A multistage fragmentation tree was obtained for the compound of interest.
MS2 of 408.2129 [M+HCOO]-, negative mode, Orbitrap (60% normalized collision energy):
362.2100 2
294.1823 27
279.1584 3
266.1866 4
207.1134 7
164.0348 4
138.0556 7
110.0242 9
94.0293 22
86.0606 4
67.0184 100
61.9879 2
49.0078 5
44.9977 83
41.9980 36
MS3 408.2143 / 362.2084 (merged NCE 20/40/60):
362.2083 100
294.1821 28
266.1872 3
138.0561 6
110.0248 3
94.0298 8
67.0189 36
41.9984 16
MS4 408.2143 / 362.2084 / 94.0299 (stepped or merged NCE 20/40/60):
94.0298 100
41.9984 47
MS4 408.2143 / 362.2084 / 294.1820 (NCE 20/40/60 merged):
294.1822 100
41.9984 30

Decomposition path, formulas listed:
C20H30N3O6-, minus CH2O2 gives C19H28N3O4-, minus C14H24N2O3 gives C5H4NO-
C20H30N3O6-, minus CH2O2 gives C19H28N3O4-, minus C4H4O gives C15H24N3O3-
formula	C19H29N3O4
smiles	c1(C(=O)NC(C)C(=O)NCC2(N3CCOCC3)CCCCC2)ccoc1
